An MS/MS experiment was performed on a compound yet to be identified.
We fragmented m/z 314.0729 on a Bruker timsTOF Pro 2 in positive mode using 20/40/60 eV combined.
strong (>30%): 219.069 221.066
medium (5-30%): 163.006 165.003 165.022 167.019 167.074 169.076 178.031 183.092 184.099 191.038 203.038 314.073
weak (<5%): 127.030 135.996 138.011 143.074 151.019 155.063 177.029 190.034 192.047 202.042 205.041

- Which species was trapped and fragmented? [M+H]+
- Report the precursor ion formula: C13H17ClN3O2S+
- Which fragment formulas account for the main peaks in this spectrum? 219.069 C12H12ClN2+, 203.038 C11H8ClN2+, 184.099 C12H12N2+, 183.092 C12H11N2+, 169.076 C11H9N2+, 167.074 C12H9N+, 165.022 C8H6ClN2+, 163.006 C8H4ClN2+
- Composition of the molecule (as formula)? C13H16ClN3O2S
- Compute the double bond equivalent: 7
- What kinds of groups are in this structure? aniline nitrogen, nitrile, sulfonamide, benzene ring, piperidine, aryl chloride
- Any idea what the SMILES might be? CS(=O)(=O)NC1CCCN(c2c(Cl)cccc2C#N)C1
